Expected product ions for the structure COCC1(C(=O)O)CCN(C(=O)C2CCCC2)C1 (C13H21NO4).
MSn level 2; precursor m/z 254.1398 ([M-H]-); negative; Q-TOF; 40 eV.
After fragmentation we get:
82.0662 34 C5H8N-
112.0767 18 C6H10NO-
151.1122 22 C10H15O-
178.1238 100 C11H16NO-
Collision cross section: 165.6
